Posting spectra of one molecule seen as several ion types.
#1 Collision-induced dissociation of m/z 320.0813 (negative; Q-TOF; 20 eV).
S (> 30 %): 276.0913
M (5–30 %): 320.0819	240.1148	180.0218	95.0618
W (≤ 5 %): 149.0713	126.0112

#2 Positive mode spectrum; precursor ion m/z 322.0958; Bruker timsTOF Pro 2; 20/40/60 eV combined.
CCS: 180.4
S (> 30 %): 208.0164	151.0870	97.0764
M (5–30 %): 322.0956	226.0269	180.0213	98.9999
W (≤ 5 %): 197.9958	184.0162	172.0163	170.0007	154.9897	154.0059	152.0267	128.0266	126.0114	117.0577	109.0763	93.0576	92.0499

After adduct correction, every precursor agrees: 321.0886 from 320.0813 as [M-H]-, 321.0885 from 322.0958 as [M+H]+.
formula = C15H16ClN3O3
fragments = from the [M+H]+ precursor, 226.0269 C10H9ClNO3+; 208.0164 C10H7ClNO2+; 180.0213 C9H7ClNO+; 151.0870 C8H11N2O+; 97.0764 C5H9N2+
smiles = Cc1cc(C)n(CCC(=O)Nc2cc(Cl)cc(C(=O)O)c2)n1
